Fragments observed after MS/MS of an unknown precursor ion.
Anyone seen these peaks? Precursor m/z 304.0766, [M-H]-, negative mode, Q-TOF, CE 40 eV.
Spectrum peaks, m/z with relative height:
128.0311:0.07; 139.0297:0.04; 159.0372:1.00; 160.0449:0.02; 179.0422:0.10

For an [M-H]- ion, the uncharged species has mass 304.0766 + 1.0073 = 305.0839 Da.
My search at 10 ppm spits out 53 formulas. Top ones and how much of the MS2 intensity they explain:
C12H9F2N7O +0.7 ppm, 100%
C14H15N3O3S +1.5 ppm, 100%
C12H20NO4PS -3.9 ppm, 100%
C13H20ClNO3S -4.5 ppm, 100%
C8H16N7O2PS +4.9 ppm, 100%
Equally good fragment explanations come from C12H9F2N7O and C14H15N3O3S. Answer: C12H9F2N7O, with +0.7 ppm error and RDBE 11.
Formulas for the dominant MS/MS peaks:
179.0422 C9H5F2N2-, loss of C3H3N5O
139.0297 C9H3N2-, loss of C3H5F2N5O
Substructure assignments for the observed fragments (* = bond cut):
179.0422 *c1ccn(-c2ccc(F)cc2F)n1
The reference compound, O=C(NCc1nnn[nH]1)c1ccn(-c2ccc(F)cc2F)n1, has the formula C12H9F2N7O.
